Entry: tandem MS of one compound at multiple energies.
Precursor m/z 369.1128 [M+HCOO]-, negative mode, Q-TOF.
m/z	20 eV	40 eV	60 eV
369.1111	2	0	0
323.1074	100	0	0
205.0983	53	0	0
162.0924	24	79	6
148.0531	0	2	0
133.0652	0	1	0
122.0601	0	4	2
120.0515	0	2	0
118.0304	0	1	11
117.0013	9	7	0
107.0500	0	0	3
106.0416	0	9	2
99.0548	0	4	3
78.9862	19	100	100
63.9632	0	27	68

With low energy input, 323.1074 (C15H19N2O4S-) is the prominent product ion; with high energy input, 78.9862 (CH3O2S-) is.
1. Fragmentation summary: 323.1074 C15H19N2O4S-, 205.0983 C11H13N2O2-, 162.0924 C10H12NO-, 118.0304 C7H4NO-, 78.9862 CH3O2S-, 63.9632 O2S-
2. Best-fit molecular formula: C15H20N2O4S
3. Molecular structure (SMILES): C=CCOc1ccccc1CNC(=O)NC1CCS(=O)(=O)C1
4. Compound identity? 3-(1,1-dioxo-1lambda6-thiolan-3-yl)-1-{[2-(prop-2-en-1-yloxy)phenyl]methyl}urea
